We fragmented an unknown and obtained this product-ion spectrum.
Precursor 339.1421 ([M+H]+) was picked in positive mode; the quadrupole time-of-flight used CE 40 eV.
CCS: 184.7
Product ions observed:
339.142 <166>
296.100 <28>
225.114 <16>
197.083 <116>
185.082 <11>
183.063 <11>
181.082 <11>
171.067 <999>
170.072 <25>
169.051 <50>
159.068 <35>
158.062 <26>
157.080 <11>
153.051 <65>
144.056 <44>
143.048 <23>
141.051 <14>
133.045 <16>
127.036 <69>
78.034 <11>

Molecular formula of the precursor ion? C19H17F2N4+
MS2 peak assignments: 197.083 C11H9N4+, 171.067 C9H7N4+, 169.051 C9H5N4+, 159.068 C8H7N4+, 153.051 C9H7F2+, 144.056 C8H6N3+, 127.036 C7H5F2+
Molecular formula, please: C19H16F2N4
Structural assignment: N#Cc1c(N2CCC(c3ccc(F)c(F)c3)CC2)nc2ccccn12
